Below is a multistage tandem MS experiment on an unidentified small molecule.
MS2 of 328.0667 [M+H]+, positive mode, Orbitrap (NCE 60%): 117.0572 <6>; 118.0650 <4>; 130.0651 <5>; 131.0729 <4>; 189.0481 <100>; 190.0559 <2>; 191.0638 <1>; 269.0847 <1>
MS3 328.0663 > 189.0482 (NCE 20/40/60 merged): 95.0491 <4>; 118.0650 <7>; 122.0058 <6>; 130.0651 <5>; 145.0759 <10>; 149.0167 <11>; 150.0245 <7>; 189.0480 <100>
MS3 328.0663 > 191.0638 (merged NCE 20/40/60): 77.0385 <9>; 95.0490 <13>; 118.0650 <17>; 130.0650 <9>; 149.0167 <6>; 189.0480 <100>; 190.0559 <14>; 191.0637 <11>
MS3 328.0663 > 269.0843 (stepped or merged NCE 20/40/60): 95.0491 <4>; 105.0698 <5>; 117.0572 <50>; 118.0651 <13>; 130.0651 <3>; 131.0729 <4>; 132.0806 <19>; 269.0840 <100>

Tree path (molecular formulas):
C17H15ClN3S+ -(C7H6ClN)-> C10H9N2S+
C17H15ClN3S+ -(C7H4ClN)-> C10H11N2S+
C17H15ClN3S+ -(CHNS)-> C16H14ClN2+
1. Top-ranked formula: C17H14ClN3S
2. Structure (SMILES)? Cc1csc(=NN=Cc2ccccc2Cl)n1-c1ccccc1
